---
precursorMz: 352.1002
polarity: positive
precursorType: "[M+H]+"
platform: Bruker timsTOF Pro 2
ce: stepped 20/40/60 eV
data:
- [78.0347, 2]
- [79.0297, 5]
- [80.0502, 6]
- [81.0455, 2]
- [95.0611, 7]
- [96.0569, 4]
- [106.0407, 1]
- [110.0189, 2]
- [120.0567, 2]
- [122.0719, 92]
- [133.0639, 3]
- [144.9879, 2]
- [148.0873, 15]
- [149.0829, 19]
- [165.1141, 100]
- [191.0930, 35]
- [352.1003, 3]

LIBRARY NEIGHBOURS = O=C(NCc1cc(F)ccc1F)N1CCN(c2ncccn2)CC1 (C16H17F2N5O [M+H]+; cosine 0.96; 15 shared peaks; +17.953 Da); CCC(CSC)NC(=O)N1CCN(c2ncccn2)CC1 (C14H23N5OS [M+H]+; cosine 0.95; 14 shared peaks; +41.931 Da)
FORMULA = C15H18ClN5OS
PRECURSOR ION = C15H19ClN5OS+
SMILES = O=C(NCCc1ccc(Cl)s1)N1CCN(c2ncccn2)CC1
